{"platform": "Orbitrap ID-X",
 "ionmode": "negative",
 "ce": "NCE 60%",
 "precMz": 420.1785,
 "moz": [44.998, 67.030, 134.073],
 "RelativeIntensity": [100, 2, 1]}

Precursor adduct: [M+HCOO]-. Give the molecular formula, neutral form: C20H21N7O.
